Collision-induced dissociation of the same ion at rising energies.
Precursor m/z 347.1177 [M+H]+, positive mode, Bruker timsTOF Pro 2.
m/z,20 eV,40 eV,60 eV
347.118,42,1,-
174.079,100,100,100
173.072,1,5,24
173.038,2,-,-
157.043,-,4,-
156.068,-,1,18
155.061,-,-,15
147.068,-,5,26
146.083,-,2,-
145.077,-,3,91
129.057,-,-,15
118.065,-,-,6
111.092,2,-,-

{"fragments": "174.079 C10H10N2O+, 173.072 C10H9N2O+, 155.061 C10H7N2+, 145.077 C9H9N2+, 129.057 C9H7N+", "formula": "C16H18N4O3S", "smiles": "Cc1cc2cc(NS(=O)(=O)c3cn(C(C)C)cn3)ccc2[nH]c1=O"}
